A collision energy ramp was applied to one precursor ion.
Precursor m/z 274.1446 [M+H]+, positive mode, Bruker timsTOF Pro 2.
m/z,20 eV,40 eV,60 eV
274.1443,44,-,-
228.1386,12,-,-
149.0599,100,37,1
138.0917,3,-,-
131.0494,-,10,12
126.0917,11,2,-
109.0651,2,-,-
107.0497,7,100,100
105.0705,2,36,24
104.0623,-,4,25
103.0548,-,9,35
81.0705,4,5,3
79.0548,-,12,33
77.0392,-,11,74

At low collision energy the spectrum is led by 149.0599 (C9H9O2+); at high energy, 107.0497 (C7H7O+) takes over.
1. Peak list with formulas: 228.1386 C15H18NO+, 149.0599 C9H9O2+, 131.0494 C9H7O+, 126.0917 C7H12NO+, 107.0497 C7H7O+, 105.0705 C8H9+, 104.0623 C8H8+, 103.0548 C8H7+
2. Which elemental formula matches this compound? C16H19NO3
3. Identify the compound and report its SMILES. O=C(O)Cc1ccc(CNC(=O)C2CC=CCC2)cc1
